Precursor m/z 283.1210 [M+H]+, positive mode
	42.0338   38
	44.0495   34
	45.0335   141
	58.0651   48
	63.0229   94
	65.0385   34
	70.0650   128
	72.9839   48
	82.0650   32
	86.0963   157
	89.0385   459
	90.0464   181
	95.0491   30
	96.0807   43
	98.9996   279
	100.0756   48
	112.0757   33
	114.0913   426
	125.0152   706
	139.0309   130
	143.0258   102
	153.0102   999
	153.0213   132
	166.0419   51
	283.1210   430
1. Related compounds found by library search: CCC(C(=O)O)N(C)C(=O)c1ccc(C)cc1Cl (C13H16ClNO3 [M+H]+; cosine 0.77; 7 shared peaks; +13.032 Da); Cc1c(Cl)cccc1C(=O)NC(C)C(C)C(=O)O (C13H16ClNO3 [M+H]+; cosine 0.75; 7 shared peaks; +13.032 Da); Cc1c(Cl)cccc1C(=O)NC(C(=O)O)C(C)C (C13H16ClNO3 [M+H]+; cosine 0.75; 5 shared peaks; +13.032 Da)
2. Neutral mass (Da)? 282.1135
3. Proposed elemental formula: C14H19ClN2O2
4. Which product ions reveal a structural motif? 125.0152 = chlorobenzyl; 100.0756 = methylene-morpholinium
5. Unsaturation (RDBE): 6
6. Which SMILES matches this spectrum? Cc1ccc(C(=O)NCC2CN(C)CCO2)cc1Cl
7. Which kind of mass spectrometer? Orbitrap ID-X, MSn scans merged into one pseudo-MS2
8. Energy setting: merged NCE 20/30/40/60
